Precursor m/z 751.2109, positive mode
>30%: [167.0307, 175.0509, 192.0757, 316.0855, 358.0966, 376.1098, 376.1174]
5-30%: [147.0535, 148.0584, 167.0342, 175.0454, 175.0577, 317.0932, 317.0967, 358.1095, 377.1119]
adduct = [2M+H]+
formula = C18H15F2N3O4
smiles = O=C(O)CC(NC(=O)Cn1c(=O)[nH]c2ccccc21)c1ccc(F)cc1F
instrument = Bruker timsTOF Pro 2
collision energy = 40 eV
ccs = 258.5
